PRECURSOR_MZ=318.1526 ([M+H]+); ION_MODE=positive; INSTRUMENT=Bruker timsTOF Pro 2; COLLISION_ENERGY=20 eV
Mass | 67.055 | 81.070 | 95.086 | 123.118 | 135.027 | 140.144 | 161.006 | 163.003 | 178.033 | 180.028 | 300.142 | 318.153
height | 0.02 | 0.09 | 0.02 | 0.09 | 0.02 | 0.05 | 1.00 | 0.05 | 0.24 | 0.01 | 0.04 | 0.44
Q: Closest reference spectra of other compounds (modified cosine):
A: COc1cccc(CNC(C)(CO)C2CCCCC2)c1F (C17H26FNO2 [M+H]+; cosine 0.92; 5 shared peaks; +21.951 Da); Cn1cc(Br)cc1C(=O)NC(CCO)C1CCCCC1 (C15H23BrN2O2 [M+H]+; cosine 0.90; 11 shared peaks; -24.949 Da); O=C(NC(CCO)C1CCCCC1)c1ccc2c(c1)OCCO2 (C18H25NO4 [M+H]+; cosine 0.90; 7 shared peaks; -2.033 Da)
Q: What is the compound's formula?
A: C18H23NO2S
Q: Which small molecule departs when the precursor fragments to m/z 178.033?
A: C9H16O
Q: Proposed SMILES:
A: CC(CCO)C1(CNC(=O)c2csc3ccccc23)CCC1
